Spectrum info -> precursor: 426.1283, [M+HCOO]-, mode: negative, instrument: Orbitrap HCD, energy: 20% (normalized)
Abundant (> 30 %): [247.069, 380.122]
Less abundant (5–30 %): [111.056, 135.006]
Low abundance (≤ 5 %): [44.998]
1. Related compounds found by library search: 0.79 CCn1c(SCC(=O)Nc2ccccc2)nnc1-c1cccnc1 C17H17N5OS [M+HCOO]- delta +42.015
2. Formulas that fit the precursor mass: C18H18F3N3O3 (+0.2 ppm), C19H22F2NO3P (-1.2 ppm), C12H19F3N7O2P (+2.9 ppm); 60 CHNOPSFCl formulas within 5 ppm
3. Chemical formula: C18H18F3N3O3
4. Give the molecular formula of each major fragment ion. 380.122 C18H17F3N3O3-, 135.006 C5H2F3O-, 111.056 C5H7N2O-
5. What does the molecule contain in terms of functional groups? amide; urea; benzene ring; piperazine; furan; trifluoromethyl
6. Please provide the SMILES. Cc1ccc(NC(=O)N2CCN(C(=O)c3ccoc3C(F)(F)F)CC2)cc1
